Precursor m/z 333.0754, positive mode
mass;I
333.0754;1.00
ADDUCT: [M+H]+
CANDIDATE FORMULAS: C7H15Cl2FN8O2 (+0.7 ppm), C12H16N2O7S (+0.9 ppm), C20H12O5 (-1.1 ppm), C10H18FO9P (+2.6 ppm), C11H11F3N6OS (+4.2 ppm); 50 CHNOPSFCl formulas within 5 ppm
FORMULA: C20H12O5
INSTRUMENT: Orbitrap ID-X
COLLISION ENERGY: NCE 20
